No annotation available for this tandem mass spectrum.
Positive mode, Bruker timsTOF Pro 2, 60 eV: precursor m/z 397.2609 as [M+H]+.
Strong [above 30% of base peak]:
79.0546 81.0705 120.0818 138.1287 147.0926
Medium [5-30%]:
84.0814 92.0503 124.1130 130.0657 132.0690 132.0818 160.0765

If [M+H]+ is correct, the neutral compound is 397.2609 - 1.0073 = 396.2536 Da.
Formula: C23H32N4O2, +2.8 ppm, RDBE 10 (one of 44 candidates at 10 ppm).
Main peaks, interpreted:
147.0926 C9H11N2+, loss of C14H22N2O2
138.1287 C9H16N+, loss of C14H17N3O2
130.0657 C9H8N+, loss of C14H25N3O2
120.0818 C8H10N+, loss of C15H23N3O2
84.0814 C5H10N+, loss of C18H23N3O2; tetrahydropyridinium (piperidine type)
81.0705 C6H9+, loss of C17H24N4O2
79.0546 C6H7+, loss of C17H26N4O2
Structural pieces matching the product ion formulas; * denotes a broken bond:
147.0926 *C(c1ccncc1)N(*)C1CC1
138.1287 *CC1CCCCN1C1CC1
ID: c1cc(C2C(C(=O)NCC3CCCCN3C3CC3)CCC(=O)N2C2CC2)ccn1  FORMULA: C23H32N4O2
